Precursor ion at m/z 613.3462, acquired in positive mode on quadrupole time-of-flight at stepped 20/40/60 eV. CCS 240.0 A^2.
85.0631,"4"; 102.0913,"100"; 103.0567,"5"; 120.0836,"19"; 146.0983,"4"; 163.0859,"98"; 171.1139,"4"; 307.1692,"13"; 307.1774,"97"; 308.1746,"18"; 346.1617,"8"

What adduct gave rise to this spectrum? [2M+H]+
Deduce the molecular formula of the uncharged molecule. C15H22N4O3
Precursor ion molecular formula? C30H45N8O6+
Label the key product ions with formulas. 120.0836 C8H10N+, 103.0567 C8H7+
Which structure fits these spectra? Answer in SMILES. CC(NC(=O)NCC1CCCO1)c1ccc(NC(N)=O)cc1
